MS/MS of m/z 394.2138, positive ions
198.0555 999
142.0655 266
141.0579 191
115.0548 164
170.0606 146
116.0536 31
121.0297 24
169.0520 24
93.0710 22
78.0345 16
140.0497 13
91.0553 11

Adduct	[M+H]+
Neutral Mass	393.2052
Candidate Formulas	C12H30ClF2N7O3 (-0.4 ppm), C13H28FN9O2S (-1.4 ppm), C23H27N3O3 (+3.3 ppm), C17H28N7O2P (+5.9 ppm); 61 CHNOPSFCl formulas within 10 ppm
Formula	C23H27N3O3
Name	2-{2-[4-(pyridin-3-yloxy)benzoyl]-decahydroisoquinolin-6-yl}acetamide
Smiles	NC(=O)CC1CCC2CN(C(=O)c3ccc(Oc4cccnc4)cc3)CCC2C1
Instrument	Bruker timsTOF Pro 2
Collision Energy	60 eV
Ccs	190.3
